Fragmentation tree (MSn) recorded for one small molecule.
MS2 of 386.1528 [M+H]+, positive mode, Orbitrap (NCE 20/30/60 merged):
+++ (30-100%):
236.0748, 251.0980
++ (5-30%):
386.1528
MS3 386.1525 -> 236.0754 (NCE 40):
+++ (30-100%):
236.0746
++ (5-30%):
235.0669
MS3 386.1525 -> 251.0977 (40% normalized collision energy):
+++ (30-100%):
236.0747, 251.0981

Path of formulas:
C21H17FN7+ -(C6H8N5)-> C15H9FN2+
C21H17FN7+ -(C5H5N5)-> C16H12FN2+
Formula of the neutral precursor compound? C21H16FN7. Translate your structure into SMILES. CC(Nc1ncnc2nc[nH]c12)c1cc2ccc(F)cc2nc1-c1ccccn1.
